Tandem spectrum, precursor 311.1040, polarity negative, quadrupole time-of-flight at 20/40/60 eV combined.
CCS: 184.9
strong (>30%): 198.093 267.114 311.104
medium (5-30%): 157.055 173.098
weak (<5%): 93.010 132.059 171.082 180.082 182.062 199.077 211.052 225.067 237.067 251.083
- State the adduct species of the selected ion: [M-H]-
- What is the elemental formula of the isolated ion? C17H15N2O4-
- Top-ranked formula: C17H16N2O4
- Anyone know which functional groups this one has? carboxylic acid; benzene ring; pyrimidine
- What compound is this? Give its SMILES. CC1(C)Cc2cc(C=Cc3ncc(C(=O)O)c(=O)[nH]3)ccc2O1
